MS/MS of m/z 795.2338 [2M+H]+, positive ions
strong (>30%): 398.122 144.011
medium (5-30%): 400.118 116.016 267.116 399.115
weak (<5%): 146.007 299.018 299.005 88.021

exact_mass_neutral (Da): 397.1130. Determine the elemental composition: C17H23N3O4S2. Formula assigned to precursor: C34H47N6O8S4+. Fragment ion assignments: 267.116 C13H19N2O2S+; 144.011 C5H6NO2S+; 116.016 C4H6NOS+. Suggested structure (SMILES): O=C(CN1CSCC1=O)Nc1ccc(S(=O)(=O)N2CCCCCC2)cc1. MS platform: Bruker timsTOF Pro 2. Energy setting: 40 eV. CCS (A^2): 274.2.
